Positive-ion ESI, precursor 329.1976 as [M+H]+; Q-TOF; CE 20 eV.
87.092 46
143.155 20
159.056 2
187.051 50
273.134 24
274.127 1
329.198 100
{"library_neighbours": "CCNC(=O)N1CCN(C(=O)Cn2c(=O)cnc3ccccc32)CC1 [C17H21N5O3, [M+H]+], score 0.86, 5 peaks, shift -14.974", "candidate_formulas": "C18H24N4O2 (+1.2 ppm), C15H28ClF3N2 (+3.1 ppm), C14H30ClFN2O3 (-7.8 ppm), C10H25FN6O5 (+10.0 ppm); 31 CHNOPSFCl formulas within 10 ppm", "formula": "C18H24N4O2", "fragments": "273.134 C14H17N4O2+, 187.051 C10H7N2O2+, 87.092 C4H11N2+", "name": "1-[2-(4-tert-butylpiperazin-1-yl)-2-oxoethyl]-1,2-dihydroquinoxalin-2-one", "smiles": "CC(C)(C)N1CCN(C(=O)Cn2c(=O)cnc3ccccc32)CC1"}
